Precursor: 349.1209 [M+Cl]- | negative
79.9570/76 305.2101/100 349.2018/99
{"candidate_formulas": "C19H22O4 (-1.0 ppm), C13H23N4O3P (+2.3 ppm), C12H19FN6O3 (+3.9 ppm), C10H16F2N10 (-4.0 ppm), C13H28Cl2N2O2 (-4.1 ppm); 20 CHNOPSFCl formulas within 5 ppm", "formula": "C19H22O4", "precursor_ion": "C19H22ClO4-", "instrument": "Orbitrap ID-X", "collision_energy": "stepped or merged NCE 20/30/60"}
